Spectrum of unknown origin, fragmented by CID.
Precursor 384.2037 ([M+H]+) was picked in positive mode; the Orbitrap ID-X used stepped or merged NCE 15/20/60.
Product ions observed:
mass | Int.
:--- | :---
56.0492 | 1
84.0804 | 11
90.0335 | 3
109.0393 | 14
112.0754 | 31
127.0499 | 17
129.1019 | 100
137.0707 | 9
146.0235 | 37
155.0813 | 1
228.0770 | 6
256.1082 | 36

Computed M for [M+H]+: 384.2037 - 1.0073 = 383.1964
Formula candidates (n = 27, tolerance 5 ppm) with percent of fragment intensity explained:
C11H27FN9O3P +1.5 ppm, 85%
C20H25N5O3 +1.8 ppm, 100%
C15H26ClN9O +4.0 ppm, 100%
Parsimony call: C20H25N5O3 (+1.8 ppm, RDBE 11) beats C15H26ClN9O, which covers the fragments equally but needs more heteroatom kinds.
Top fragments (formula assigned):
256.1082 C14H14N3O2+, loss of C6H12N2O
228.0770 C12H10N3O2+, loss of C8H16N2O
146.0235 C8H4NO2+, loss of C12H22N4O
137.0707 C7H9N2O+, loss of C13H17N3O2
129.1019 C6H13N2O+, loss of C14H13N3O2
127.0499 C5H7N2O2+, loss of C15H19N3O
112.0754 C6H10NO+, loss of C14H16N4O2
109.0393 C5H5N2O+, loss of C15H21N3O2
84.0804 C5H10N+, loss of C15H16N4O3; tetrahydropyridinium (piperidine type)
Cleaved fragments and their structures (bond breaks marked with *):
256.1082 *C(=O)c1ccccc1NC(=O)c1cc(C)nn1CC
228.0770 *C(=O)c1ccccc1NC(=O)c1cc(C)nn1*
146.0235 *C(=O)Nc1ccccc1C(*)=O
137.0707 *C(=O)c1cc(C)nn1CC
Structure: CCn1nc(C)cc1C(=O)Nc1ccccc1C(=O)N1CCC(C(N)=O)CC1 (C20H25N5O3).
